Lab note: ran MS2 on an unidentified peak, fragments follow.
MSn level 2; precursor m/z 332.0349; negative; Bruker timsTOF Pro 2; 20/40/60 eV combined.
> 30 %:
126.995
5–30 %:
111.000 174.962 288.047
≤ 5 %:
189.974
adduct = [M-H]-
neutral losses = CO2 (carbon dioxide) to 288.047
formula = C13H16ClNO5S
smiles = CC1CCC(O)CN1S(=O)(=O)c1ccc(C(=O)O)c(Cl)c1
name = rac-2-chloro-4-{[(2R,5R)-5-hydroxy-2-methylpiperidin-1-yl]sulfonyl}benzoic acid
